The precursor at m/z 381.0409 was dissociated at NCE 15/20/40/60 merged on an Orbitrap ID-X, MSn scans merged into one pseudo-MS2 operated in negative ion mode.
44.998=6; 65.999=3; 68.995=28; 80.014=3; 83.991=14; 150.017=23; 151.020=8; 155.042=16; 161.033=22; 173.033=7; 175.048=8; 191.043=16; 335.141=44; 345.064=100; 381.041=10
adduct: [M+Cl]-
formula: C13H13F3N4O2S
neutral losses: ClH (hydrogen chloride) to 345.064
groups: amide, pyrazole, thiazole, trifluoromethyl
smiles: O=C(Cn1nc(C(F)(F)F)c2c1CCOC2)NCc1nccs1
